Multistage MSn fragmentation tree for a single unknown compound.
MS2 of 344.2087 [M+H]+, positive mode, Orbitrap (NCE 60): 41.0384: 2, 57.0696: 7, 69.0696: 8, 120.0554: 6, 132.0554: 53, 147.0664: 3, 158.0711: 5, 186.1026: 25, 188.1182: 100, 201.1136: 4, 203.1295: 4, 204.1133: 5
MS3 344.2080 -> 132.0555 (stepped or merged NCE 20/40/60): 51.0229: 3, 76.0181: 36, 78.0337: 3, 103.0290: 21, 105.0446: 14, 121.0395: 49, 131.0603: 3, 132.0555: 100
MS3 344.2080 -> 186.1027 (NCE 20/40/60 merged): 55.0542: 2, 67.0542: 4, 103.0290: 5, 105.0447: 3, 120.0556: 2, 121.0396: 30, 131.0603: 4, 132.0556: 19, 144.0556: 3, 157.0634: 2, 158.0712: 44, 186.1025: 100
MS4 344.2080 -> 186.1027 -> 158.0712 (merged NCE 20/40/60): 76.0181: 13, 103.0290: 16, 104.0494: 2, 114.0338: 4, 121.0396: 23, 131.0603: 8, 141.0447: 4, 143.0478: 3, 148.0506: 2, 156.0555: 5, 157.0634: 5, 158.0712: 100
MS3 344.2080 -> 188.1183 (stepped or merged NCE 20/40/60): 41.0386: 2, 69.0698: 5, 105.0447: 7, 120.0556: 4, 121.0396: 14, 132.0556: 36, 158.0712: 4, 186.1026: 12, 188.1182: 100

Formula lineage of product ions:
C18H26N5O2+ -(C11H20N2O2)-> C7H6N3+
Question: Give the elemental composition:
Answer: C18H25N5O2
Question: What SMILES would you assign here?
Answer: CC(C)(C)C(=O)NCc1nc(-c2ccc(N3CCCCC3)nc2)no1
